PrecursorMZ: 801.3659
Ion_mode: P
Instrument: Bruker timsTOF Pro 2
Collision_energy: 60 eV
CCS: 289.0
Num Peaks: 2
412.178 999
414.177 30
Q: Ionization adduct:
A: [2M+Na]+
Q: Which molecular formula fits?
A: C19H27N5O2S
Q: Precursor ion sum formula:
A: C38H54N10NaO4S2+
